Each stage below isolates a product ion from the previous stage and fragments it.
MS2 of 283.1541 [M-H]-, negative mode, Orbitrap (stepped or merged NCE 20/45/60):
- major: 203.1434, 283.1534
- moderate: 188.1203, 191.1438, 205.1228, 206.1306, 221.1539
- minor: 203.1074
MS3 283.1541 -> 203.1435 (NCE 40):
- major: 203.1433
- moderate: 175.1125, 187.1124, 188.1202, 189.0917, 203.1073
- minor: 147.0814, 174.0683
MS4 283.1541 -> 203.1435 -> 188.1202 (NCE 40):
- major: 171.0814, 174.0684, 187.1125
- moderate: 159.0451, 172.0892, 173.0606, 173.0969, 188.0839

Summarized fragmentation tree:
C15H23O5- -(CH4O4)-> C14H19O- -(CH3)-> C13H16O-
1. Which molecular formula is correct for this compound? C15H24O5
2. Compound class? Alpha hydroxy acids and derivatives
3. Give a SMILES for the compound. CC1(C)CCCC2(C)C1C(O)C=C(CO)C2(O)C(=O)O
